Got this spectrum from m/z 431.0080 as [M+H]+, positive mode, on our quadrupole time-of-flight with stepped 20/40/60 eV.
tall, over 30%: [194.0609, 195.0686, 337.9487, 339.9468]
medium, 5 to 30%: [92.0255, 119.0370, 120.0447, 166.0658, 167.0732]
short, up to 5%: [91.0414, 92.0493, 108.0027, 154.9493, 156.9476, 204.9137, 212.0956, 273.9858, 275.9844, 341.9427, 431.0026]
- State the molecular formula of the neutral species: C19H15BrN2O3S
- What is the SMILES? O=C(Nc1ccccc1)c1ccccc1NS(=O)(=O)c1ccccc1Br
- Annotated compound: 2-(2-bromobenzenesulfonamido)-N-phenylbenzamide
